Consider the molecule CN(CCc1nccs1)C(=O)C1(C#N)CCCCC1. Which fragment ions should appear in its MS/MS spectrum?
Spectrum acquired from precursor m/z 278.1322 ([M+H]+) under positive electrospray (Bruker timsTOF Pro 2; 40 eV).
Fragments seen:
81.070 | 12 (C6H9+); 108.081 | 9 (C7H10N+); 112.022 | 100 (C5H6NS+)
